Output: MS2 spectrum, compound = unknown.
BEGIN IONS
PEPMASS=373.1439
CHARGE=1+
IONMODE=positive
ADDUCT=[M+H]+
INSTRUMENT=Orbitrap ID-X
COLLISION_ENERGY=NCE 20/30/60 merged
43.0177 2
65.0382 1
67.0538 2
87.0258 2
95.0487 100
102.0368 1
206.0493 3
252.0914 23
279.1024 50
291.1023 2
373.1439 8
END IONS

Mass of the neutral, [M+H]+ basis: 373.1439 - 1.0073 = 372.1366 Da
Mass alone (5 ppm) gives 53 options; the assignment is C17H20N6O2S, error -0.6 ppm, RDBE 11.
Key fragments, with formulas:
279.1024 C11H15N6OS+, loss of C6H6O
95.0487 C6H7O+, loss of C11H14N6OS
These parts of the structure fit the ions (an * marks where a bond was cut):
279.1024 *NC(=O)c1nc(N2CCSCC2)c2cnn(C)c2n1
95.0487 *Cc1ccc(C)o1
Identity: 1-METHYL-N-[(5-METHYLFURAN-2-YL)METHYL]-4-(THIOMORPHOLIN-4-YL)-1H-PYRAZOLO[3,4-D]PYRIMIDINE-6-CARBOXAMIDE, C17H20N6O2S, structure C1CN(c2nc(C(=O)NCc3ccc(C)o3)nc3c2cnn3C)CCS1.
